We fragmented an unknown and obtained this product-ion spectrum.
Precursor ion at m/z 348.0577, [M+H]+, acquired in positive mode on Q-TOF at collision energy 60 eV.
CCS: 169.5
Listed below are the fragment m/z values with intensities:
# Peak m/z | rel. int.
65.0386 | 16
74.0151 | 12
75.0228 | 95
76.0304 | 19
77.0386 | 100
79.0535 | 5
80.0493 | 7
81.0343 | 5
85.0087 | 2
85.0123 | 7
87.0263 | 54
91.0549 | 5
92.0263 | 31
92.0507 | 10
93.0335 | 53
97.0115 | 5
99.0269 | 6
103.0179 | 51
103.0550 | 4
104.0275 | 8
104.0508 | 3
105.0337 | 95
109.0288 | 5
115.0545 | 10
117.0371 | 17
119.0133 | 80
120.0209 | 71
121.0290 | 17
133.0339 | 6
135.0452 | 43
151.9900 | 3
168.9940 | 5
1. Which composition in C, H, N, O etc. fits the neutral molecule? C13H17NO6S2
2. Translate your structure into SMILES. COC(=O)c1cccc(S(=O)(=O)NCC2CCS(=O)(=O)C2)c1
3. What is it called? methyl 3-{[(1,1-dioxo-1lambda6-thiolan-3-yl)methyl]sulfamoyl}benzoate
